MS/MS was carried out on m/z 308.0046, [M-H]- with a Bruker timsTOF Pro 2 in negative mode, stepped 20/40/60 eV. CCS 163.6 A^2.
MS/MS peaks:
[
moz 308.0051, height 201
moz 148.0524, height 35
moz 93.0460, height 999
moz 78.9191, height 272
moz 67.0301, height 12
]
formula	C12H12BrN3O2
fragments	148.0524 C7H6N3O-; 93.0460 C5H5N2-; 78.9191 Br-
smiles	Cc1cc(Br)oc1C(=O)NCCc1ccnnc1
